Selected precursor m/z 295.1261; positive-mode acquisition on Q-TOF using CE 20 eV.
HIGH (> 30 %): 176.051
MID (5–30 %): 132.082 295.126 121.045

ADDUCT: [M+H]+
FORMULA: C15H16F2N2O2
GROUPS: alcohol; tertiary amine; benzene ring; pyrrolidine; aryl fluoride
SMILES: OCC1CC(F)CN1Cc1ncc(-c2ccc(F)cc2)o1
NAME: [(2S,4S)-4-fluoro-1-{[5-(4-fluorophenyl)-1,3-oxazol-2-yl]methyl}pyrrolidin-2-yl]methanol
